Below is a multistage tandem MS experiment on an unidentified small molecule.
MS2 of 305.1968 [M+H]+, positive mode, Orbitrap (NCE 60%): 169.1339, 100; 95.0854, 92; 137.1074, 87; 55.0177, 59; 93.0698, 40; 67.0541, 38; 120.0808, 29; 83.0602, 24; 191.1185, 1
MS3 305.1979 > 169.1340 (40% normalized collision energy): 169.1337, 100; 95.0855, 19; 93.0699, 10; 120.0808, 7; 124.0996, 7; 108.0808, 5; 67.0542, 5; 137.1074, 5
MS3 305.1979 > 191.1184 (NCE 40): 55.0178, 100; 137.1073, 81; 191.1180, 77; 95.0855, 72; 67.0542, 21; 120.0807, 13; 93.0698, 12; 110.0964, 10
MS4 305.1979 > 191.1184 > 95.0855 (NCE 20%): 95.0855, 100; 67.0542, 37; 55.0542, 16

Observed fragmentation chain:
C16H25N4O2+ -(C7H8N2O)-> C9H17N2O+
C16H25N4O2+ -(C5H10N2O)-> C11H15N2O+ -(C4H4N2O)-> C7H11+
Elemental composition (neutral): C16H24N4O2
Best-matching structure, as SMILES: c1(C2(COC)CCCCC2)noc(CCn2cc(C)cn2)n1
